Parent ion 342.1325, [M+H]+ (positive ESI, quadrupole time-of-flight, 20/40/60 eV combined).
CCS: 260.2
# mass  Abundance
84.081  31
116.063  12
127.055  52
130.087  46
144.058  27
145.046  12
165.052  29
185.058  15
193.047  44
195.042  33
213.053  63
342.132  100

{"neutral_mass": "341.1239", "candidate_formulas": "C20H20FNOS (+0.8 ppm), C12H24NO8P (+3.7 ppm), C17H18F3NO3 (+3.9 ppm), C12H17ClFN9 (-8.0 ppm), C12H21F2N3O4S (+9.2 ppm); 58 CHNOPSFCl formulas within 10 ppm", "formula": "C17H18F3NO3", "fragments": "213.053 C11H8F3O+, 195.042 C11H6F3+, 185.058 C10H8F3+, 165.052 C10H7F2+, 130.087 C6H12NO2+, 84.081 C5H10N+", "smiles": "CC1(C(=O)O)CCN(C(=O)C2CC2c2ccc(C(F)(F)F)cc2)C1"}
